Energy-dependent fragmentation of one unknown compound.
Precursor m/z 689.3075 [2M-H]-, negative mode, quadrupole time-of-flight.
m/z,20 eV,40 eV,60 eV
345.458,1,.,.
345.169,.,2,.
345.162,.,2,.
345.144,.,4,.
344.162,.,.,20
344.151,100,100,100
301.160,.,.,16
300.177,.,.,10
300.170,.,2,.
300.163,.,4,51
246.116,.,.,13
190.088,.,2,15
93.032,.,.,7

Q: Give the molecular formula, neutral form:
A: C19H23NO5
Q: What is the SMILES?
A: O=C(c1ccccc1OCC1CC1)N1CC2COCCC2(C(=O)O)C1
